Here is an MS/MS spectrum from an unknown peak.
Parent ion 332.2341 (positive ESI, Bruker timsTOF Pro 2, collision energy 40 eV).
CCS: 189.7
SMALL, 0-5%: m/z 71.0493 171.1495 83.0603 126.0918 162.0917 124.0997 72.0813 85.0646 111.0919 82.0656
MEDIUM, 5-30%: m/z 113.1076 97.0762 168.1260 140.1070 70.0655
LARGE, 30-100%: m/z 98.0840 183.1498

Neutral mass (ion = [M+H]+): 332.2341 - 1.0073 = 331.2268 Da.
Neutral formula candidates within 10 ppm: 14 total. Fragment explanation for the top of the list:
C16H30FN3O3 -0.9 ppm, 99%
C19H29N3O2 +2.6 ppm, 100%
C12H26FN9O +7.2 ppm, 99%
Tied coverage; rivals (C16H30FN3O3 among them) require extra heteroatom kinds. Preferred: C19H29N3O2, +2.6 ppm, RDBE 7.
Key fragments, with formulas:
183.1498 C10H19N2O+, loss of C9H11NO
168.1260 C9H16N2O+, loss of C10H14NO
113.1076 C6H13N2+, loss of C13H17NO2
98.0840 C5H10N2+, loss of C14H20NO2
97.0762 C5H9N2+, loss of C14H21NO2
Structural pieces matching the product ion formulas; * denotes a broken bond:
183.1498 *CN1CCN(CC2CCCO2)CC1
168.1260 *N1CCN(CC2CCCO2)CC1
Formula C19H29N3O2 - structure Cc1ccccc1NC(=O)CCN1CCN(CC2CCCO2)CC1.
